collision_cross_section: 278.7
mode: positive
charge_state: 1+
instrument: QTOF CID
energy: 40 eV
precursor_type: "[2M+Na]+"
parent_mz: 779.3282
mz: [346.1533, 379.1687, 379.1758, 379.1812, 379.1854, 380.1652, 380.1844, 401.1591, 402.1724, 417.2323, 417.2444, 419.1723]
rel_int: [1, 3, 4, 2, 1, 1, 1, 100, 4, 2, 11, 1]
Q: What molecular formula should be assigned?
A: C21H22N4O3
Q: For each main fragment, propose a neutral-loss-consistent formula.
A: 401.1591 C21H22N4NaO3+
Q: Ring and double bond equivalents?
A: 13
Q: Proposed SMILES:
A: c1(C2CC(OC)CN2C(=O)c2cc(C3CC3)nc3ccccc23)nnc(C)o1
Q: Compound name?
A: 2-cyclopropyl-4-[(2R,4R)-4-methoxy-2-(5-methyl-1,3,4-oxadiazol-2-yl)pyrrolidine-1-carbonyl]quinoline
